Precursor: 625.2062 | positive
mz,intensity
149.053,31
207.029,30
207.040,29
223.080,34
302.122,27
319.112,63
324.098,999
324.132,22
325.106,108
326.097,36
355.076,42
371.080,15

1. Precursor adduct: [2M+Na]+
2. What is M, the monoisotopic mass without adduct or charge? 301.1096
3. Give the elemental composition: C12H19N3O4S
4. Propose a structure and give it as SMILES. Cc1cc(C(=O)N2CCCCC2CNS(C)(=O)=O)no1
5. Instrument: Bruker timsTOF Pro 2
6. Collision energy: 40 eV
7. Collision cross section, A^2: 234.9
